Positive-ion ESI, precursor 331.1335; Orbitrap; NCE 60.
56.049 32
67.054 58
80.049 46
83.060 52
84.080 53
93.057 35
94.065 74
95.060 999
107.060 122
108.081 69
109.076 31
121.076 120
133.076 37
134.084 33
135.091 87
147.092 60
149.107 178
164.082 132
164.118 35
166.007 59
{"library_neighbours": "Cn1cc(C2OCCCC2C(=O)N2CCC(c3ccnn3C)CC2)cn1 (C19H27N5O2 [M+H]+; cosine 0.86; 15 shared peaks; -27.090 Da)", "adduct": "[M+H]+", "formula": "C15H18N6OS", "fragments": "164.082 C8H10N3O+; 149.107 C9H13N2+; 95.060 C5H7N2+", "diagnostic_ions": "84.080 = tetrahydropyridinium (piperidine type)", "groups": "nitrile, urea, piperidine, pyrazole", "smiles": "Cc1nsc(NC(=O)N2CCC(c3cnn(C)c3)CC2)c1C#N"}
